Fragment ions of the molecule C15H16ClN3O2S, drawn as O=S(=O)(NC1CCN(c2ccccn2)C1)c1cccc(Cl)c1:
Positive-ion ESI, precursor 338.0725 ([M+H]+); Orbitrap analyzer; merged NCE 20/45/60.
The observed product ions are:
dominant | 147.0913 [C9H11N2+],338.0723 [C15H17ClN3O2S+]
intermediate | 96.0440,107.0600 [C6H7N2+],108.0678 [C6H8N2+],119.0600 [C7H7N2+],132.0678 [C8H8N2+],145.0756 [C9H9N2+]
